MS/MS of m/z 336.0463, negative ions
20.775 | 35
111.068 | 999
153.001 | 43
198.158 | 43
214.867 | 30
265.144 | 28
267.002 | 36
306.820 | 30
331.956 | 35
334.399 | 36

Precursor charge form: [M-H]-. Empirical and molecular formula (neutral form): C13H16BrN5O. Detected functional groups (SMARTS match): urea; benzene ring; aryl bromide. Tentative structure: Cc1nc(CNC(=O)NC(C)c2ccc(Br)cc2)n[nH]1. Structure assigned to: 1-[1-(4-bromophenyl)ethyl]-3-[(3-methyl-1H-1,2,4-triazol-5-yl)methyl]urea. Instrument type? Bruker timsTOF Pro 2. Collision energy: 20/40/60 eV combined. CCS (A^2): 197.4.
